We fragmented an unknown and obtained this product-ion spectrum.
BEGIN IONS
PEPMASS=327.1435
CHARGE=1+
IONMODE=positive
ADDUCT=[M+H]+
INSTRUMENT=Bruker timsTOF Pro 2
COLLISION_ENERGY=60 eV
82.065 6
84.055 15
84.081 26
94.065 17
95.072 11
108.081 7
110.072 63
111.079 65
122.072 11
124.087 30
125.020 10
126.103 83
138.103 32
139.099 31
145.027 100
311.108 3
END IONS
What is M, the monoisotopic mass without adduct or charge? 326.1354. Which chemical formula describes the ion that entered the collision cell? C15H18F3N4O+. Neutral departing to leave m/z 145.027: C8H14N4O. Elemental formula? C15H17F3N4O. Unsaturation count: 8. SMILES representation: CC(C)c1nnc(CNC(=O)Cc2cc(F)c(F)cc2F)n1C.
